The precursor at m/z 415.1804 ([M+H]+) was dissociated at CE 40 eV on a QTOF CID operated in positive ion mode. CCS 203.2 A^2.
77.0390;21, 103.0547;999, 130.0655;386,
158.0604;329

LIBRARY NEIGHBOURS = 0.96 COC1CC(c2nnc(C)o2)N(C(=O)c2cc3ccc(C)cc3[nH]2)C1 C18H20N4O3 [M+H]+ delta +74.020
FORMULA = C21H26N4O3S
FRAGMENTS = 158.0604 C10H8NO+; 130.0655 C9H8N+
SMILES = Cc1nn(Cc2coc(-c3ccccc3)n2)c(C)c1S(=O)(=O)N1CCC(C)CC1
